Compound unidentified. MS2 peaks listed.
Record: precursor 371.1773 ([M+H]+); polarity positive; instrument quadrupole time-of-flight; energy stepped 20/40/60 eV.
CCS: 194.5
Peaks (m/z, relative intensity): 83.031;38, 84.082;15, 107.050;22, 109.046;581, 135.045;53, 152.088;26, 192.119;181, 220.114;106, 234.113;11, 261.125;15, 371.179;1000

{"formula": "C21H23FN2O3", "smiles": "O=C(O)c1ccc(CNC(=O)C2CCCN(Cc3cccc(F)c3)C2)cc1"}
